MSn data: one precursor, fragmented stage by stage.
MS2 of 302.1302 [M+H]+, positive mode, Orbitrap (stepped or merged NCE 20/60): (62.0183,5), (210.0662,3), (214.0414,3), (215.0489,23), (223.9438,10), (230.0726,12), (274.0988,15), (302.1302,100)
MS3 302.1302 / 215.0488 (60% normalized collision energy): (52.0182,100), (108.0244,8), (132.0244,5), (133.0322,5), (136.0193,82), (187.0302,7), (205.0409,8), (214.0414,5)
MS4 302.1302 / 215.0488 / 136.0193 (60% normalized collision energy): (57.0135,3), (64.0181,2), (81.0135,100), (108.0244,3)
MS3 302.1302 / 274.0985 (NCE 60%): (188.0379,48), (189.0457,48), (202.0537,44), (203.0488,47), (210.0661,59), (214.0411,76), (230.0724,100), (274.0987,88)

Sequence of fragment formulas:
C16H17FN3O2+, minus C2H4 gives C14H13FN3O2+
{"formula": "C16H16FN3O2", "smiles": "CCn1cc(C#N)c(=O)c2cc(F)c(N3CCOCC3)cc21"}
